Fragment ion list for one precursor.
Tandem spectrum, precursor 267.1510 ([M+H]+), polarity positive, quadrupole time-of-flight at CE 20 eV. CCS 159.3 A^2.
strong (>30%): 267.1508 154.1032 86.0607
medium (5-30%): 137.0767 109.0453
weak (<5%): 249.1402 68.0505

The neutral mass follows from [M+H]+ as 267.1510 - 1.0073 = 266.1437 Da.
The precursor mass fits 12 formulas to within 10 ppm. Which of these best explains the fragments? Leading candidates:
C11H20F2N2O3 -1.8 ppm, 38%
C14H19FN2O2 +2.5 ppm, 99%
C14H22N2OS -5.9 ppm, 38%
C17H18N2O +6.8 ppm, 39%
C7H16F2N8O +8.3 ppm, 95%
We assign C14H19FN2O2, which fits the MS/MS peaks best (+2.5 ppm; RDBE = 6).
Working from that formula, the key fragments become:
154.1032 C9H13FN+, loss of C5H7NO2
137.0767 C9H10F+, loss of C5H10N2O2
109.0453 C7H6F+, loss of C7H14N2O2; fluorobenzyl
86.0607 C4H8NO+, loss of C10H12FNO
68.0505 C4H6N+, loss of C10H14FNO2
Our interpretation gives N-[1-(2-fluorophenyl)propan-2-yl]-4-hydroxypyrrolidine-2-carboxamide (C14H19FN2O2): CC(Cc1ccccc1F)NC(=O)C1CC(O)CN1
